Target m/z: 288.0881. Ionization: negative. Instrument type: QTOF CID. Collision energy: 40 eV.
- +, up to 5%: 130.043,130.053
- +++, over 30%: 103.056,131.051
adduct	[M-H]-
formula	C15H15NO5
smiles	Cc1c(C(=O)N2CCOC(C(=O)O)C2)oc2ccccc12
name	4-(3-methyl-1-benzofuran-2-carbonyl)morpholine-2-carboxylic acid
